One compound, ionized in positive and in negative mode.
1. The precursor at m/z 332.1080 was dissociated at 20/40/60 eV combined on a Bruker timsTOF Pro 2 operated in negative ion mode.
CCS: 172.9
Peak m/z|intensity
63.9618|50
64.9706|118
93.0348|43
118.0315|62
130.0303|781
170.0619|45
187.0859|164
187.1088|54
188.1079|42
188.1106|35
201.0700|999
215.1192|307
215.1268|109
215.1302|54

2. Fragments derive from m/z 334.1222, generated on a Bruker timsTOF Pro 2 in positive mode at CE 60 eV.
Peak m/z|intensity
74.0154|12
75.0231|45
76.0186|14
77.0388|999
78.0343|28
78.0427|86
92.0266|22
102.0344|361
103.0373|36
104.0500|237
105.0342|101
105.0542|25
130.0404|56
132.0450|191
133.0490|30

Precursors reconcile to 333.1153 from 332.1080 as [M-H]-; 333.1149 from 334.1222 as [M+H]+.
Question: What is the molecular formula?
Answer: C16H19N3O3S
Question: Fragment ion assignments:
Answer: from the [M-H]- precursor, 201.0700 C8H13N2O2S-, 130.0303 C8H4NO-, 64.9706 HO2S-, 63.9618 O2S-
Question: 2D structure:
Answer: N#CCCN(CC1CCC1)S(=O)(=O)Cc1noc2ccccc12
